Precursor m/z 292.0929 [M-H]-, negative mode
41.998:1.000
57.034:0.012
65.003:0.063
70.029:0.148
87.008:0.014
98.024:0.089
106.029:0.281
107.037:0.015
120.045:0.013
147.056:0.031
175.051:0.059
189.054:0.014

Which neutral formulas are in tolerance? C6H18ClF2N7S (+0.3 ppm), C10H19ClF3NO3 (-1.3 ppm), C11H17F2N3O2S (-2.7 ppm), C13H15N3O5 (-3.4 ppm); 16 CHNOPSFCl formulas within 5 ppm. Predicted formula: C13H15N3O5. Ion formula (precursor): C13H14N3O5-. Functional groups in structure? carboxylic acid, amide, alcohol, pyridine. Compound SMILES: Cc1cc(C(=O)NCC(C)(O)C(=O)O)c2c(C)noc2n1. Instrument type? Orbitrap ID-X. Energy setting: NCE 60%.
